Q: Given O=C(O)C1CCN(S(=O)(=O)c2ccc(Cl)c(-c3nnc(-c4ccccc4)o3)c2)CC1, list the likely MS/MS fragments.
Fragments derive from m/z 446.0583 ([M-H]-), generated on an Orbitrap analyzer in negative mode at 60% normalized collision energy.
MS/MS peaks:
"ProductMz","Abundance","ion"
"63.962","200","O2S-"
"64.970","449","HO2S-"
"151.006","176","C7H4ClN2-"
"199.957","173","C7H3ClNO2S-"
"214.968","274","C7H4ClN2O2S-"
"273.043","1000",""
"283.030","400",""
"318.994","224","C14H8ClN2O3S-"
"334.006","190","C14H9ClN3O3S-"
